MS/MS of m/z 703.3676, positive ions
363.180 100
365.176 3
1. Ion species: [2M+Na]+
2. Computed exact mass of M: 340.1899
3. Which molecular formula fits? C19H24N4O2
4. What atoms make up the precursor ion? C38H48N8NaO4+
5. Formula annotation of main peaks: 363.180 C19H24N4NaO2+
6. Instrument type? Bruker timsTOF Pro 2
7. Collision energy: 20/40/60 eV combined
8. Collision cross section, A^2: 270.7
